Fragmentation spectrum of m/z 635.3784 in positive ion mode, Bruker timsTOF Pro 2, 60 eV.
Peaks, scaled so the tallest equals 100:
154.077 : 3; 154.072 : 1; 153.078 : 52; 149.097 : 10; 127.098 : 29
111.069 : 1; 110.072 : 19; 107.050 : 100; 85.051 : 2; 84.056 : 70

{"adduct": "[2M+H]+", "formula": "C16H23N5O2", "precursor_ion": "C32H47N10O4+", "diagnostic_ions": "107.050 = hydroxybenzyl", "smiles": "CC(C)Oc1ccc(CNC(=O)NC(C)c2nncn2C)cc1", "name": "3-[1-(4-methyl-4H-1,2,4-triazol-3-yl)ethyl]-1-{[4-(propan-2-yloxy)phenyl]methyl}urea"}
